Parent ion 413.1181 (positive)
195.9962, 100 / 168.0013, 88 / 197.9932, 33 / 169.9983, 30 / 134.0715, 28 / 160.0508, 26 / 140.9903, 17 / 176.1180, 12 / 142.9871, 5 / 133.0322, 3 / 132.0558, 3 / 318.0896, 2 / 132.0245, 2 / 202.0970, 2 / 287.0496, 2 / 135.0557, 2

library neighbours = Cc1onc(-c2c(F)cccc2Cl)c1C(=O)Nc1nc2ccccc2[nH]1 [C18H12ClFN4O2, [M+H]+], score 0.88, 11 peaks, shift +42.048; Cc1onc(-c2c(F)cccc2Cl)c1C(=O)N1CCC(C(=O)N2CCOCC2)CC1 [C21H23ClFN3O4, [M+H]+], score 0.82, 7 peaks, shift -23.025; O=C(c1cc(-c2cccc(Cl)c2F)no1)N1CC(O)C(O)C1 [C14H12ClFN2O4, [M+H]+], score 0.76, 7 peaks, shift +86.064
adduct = [M+H]+
neutral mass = 412.1102
formula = C21H18ClFN4O2
groups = amide; benzene ring; imidazole; aryl fluoride; aryl chloride
smiles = CCCn1c(NC(=O)c2c(-c3c(F)cccc3Cl)noc2C)nc2ccccc21
instrument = Bruker timsTOF Pro 2
collision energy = 60 eV
ccs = 189.2
